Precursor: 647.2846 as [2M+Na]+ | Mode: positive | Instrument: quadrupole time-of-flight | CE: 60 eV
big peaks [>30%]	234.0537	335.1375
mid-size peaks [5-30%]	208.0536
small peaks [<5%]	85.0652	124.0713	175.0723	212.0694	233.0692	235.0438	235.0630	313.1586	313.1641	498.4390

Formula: C18H20N2O3
Fragments: 335.1375 C18H20N2NaO3+, 234.0537 C13H9NNaO2+, 212.0694 C13H10NO2+
Name: 6-methyl-2-oxo-N-{[(2R)-oxolan-2-yl]methyl}-5-phenyl-1,2-dihydropyridine-3-carboxamide
Smiles: Cc1[nH]c(=O)c(C(=O)NCC2CCCO2)cc1-c1ccccc1
